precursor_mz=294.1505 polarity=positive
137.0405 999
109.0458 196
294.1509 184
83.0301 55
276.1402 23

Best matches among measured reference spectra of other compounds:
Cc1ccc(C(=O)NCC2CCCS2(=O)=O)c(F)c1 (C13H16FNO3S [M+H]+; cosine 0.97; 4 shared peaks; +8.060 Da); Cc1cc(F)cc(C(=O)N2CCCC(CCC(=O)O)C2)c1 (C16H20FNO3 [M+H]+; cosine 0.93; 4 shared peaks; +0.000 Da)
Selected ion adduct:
[M+H]+
Formulas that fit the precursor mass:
C16H20FNO3 (+1.7 ppm), C12H19N7S (+3.3 ppm), C14H17F2N5 (-6.7 ppm); 18 CHNOPSFCl formulas within 10 ppm
What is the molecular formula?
C16H20FNO3
Composition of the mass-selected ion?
C16H21FNO3+
Give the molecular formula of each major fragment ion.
137.0405 C8H6FO+; 109.0458 C7H6F+
Which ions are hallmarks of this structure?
109.0458 = fluorobenzyl
Compute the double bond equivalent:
7
Canonical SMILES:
Cc1ccc(C(=O)N2CCCC(CC(=O)O)CC2)c(F)c1
MS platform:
Bruker timsTOF Pro 2
Energy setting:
20/40/60 eV combined
Collision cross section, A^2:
166.3
